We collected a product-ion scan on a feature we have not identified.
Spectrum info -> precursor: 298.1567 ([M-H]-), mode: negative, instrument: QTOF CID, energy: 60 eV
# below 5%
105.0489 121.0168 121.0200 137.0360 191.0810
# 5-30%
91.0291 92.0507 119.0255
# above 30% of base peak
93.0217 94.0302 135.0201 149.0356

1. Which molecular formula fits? C17H21N3O2
2. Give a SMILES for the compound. CC(C)C(CNC(=O)c1ccc(O)nc1)Nc1ccccc1
